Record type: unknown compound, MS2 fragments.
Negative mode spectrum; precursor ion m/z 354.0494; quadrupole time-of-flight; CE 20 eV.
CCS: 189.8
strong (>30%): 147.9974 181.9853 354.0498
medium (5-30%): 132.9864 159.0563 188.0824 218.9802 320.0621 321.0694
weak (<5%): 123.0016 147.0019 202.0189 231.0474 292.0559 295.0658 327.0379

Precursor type [M-H]-; M(neutral) = 354.0494 + 1.0073 = 355.0567 Da.
Formula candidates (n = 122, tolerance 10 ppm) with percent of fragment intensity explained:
C11H16F2N3O4PS -0.1 ppm, 100%
C16H13N5OS2 +1.5 ppm, 100%
C13H14FN5O2S2 -1.7 ppm, 100%
Parsimony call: C16H13N5OS2 (+1.5 ppm, RDBE 13) beats C13H14FN5O2S2, which covers the fragments equally but needs more heteroatom kinds.
With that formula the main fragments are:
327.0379 C15H11N4OS2-, loss of hydrogen cyanide (CHN)
218.9802 C8H3N4S2-, loss of C8H9NO
181.9853 C6H4N3S2-, loss of C10H8N2O
159.0563 C9H7N2O-, loss of C7H5N3S2
147.9974 C6H2N3S-, loss of C10H10N2OS
132.9864 C6HN2S-, loss of C10H11N3OS
Structure: Cc1cccc(-c2nc(CSc3nc(N)c4ccsc4n3)no2)c1 (C16H13N5OS2).
